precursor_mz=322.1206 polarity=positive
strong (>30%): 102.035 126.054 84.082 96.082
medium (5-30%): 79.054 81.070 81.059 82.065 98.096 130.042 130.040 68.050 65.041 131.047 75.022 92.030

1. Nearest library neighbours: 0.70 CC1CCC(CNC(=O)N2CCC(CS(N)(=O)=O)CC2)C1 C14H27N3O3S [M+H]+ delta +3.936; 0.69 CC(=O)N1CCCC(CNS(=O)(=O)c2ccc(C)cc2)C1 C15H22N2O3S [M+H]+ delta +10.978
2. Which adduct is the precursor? [M+H]+
3. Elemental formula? C15H19N3O3S
4. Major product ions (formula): 102.035 C7H4N+, 96.082 C6H10N+, 84.082 C5H10N+
5. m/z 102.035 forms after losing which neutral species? C8H16N2O3S
6. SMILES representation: CNC(=O)C1(NS(=O)(=O)c2ccc(C#N)cc2)CCCCC1
7. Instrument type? Bruker timsTOF Pro 2
8. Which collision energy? 60 eV
9. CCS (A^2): 174.7
